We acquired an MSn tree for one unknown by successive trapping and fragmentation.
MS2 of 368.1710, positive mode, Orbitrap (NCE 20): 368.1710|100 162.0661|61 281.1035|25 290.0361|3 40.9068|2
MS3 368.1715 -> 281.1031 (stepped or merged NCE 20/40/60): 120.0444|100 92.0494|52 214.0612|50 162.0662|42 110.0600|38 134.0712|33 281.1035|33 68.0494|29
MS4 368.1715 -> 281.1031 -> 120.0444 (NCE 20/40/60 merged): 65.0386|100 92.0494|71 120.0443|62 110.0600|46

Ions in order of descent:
C19H22N5O3+ -(C4H9NO)-> C15H13N4O2+ -(C8H7N3O)-> C7H6NO+
- How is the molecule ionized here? [M+H]+
- Which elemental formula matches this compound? C19H21N5O3
- Suggested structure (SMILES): Nc1nc(C2CC2)ncc1C(=O)Nc1cccc(C(=O)N2CCOCC2)c1
